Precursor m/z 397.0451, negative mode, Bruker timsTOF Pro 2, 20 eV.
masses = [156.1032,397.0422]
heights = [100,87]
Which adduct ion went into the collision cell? [M-H]-
Formula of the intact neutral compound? C17H19ClN2O3S2
Which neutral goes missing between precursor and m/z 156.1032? C9H4ClNOS2
What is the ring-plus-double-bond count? 9
Deduced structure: O=C(O)CCC1CCCN(C(=O)Cc2csc(-c3ccc(Cl)s3)n2)C1
